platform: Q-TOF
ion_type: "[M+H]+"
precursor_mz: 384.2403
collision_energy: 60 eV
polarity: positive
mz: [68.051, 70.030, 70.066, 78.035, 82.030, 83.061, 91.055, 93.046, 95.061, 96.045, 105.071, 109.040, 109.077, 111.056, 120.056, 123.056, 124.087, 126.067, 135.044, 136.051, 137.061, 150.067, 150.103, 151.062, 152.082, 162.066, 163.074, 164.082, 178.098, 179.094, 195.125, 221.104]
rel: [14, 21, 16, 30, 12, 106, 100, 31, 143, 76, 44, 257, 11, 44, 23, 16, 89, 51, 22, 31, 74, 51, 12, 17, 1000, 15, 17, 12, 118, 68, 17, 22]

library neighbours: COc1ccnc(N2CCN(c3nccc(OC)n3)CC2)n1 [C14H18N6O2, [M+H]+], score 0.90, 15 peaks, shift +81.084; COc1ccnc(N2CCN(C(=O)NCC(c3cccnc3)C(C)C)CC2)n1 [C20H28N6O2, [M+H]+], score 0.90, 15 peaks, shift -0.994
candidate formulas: C18H30FN5O3 (-0.6 ppm), C21H29N5O2 (+2.3 ppm), C18H33ClF3N3 (+3.9 ppm), C16H35FN3O4P (-5.0 ppm), C18H33N5O2S (-6.5 ppm); 35 CHNOPSFCl formulas within 10 ppm
formula: C21H29N5O2
diagnostic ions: 91.055 = benzyl/tropylium
groups: methoxy; urea; benzene ring; piperazine; pyrimidine
smiles: COc1ccnc(N2CCN(C(=O)NCC(C)(C)Cc3ccccc3)CC2)n1
name: N-(2,2-dimethyl-3-phenylpropyl)-4-(4-methoxypyrimidin-2-yl)piperazine-1-carboxamide
